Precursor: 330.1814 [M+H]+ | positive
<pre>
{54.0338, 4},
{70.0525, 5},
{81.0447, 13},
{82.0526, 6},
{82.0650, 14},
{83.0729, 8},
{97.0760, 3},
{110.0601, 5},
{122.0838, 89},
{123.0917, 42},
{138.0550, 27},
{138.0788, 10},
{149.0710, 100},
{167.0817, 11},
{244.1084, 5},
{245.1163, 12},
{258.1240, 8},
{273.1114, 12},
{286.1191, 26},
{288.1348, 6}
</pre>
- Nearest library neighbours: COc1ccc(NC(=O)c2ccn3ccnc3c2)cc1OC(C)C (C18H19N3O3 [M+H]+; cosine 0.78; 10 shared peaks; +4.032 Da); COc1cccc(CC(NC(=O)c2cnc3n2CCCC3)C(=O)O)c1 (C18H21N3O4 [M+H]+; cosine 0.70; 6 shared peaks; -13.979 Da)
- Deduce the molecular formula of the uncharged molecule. C18H23N3O3
- Formula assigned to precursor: C18H24N3O3+
- Structure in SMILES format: COc1ccc(NC(=O)c2cnc3n2CCCC3)cc1OC(C)C
- Instrument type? Orbitrap ID-X
- Collision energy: NCE 60%
